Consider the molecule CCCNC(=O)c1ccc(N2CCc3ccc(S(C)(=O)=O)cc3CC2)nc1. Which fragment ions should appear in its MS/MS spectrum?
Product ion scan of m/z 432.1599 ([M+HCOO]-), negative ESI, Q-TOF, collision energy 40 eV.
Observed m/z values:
ABUNDANT (>30%)	301.100; 386.155
LESS ABUNDANT (5-30%)	78.985; 180.026; 244.098
Ion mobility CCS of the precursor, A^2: 280.6
